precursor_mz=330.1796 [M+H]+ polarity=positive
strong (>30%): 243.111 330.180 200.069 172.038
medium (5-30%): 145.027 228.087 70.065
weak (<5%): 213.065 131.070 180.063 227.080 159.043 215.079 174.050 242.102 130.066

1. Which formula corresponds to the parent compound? C16H22F3N3O
2. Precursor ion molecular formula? C16H23F3N3O+
3. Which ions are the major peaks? 243.111 C12H14F3N2+, 228.087 C11H11F3N2+, 200.069 C10H9F3N+, 172.038 C8H5F3N+, 145.027 C7H4F3+, 70.065 C4H8N+
4. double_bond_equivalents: 6
5. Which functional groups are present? amide; tertiary amine; aniline nitrogen; benzene ring; piperazine; trifluoromethyl
6. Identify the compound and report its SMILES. CCNC(=O)CCN1CCN(c2cccc(C(F)(F)F)c2)CC1
7. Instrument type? Bruker timsTOF Pro 2
8. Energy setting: 20/40/60 eV combined
9. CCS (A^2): 181.7
